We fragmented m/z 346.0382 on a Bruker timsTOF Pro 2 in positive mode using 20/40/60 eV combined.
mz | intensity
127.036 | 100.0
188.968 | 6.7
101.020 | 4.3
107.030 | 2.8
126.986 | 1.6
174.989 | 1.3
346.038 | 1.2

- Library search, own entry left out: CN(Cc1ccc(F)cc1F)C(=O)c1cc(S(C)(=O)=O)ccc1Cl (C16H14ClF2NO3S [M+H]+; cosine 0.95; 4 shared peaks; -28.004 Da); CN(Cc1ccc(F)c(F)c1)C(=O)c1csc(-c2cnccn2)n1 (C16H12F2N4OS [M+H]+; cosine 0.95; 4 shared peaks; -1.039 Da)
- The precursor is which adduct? [M+H]+
- Deduce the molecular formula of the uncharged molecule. C14H13F2NO3S2
- What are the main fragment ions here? 188.968 C6H5O3S2+, 127.036 C7H5F2+
- Structure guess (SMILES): CN(Cc1ccc(F)c(F)c1)C(=O)c1sccc1S(C)(=O)=O
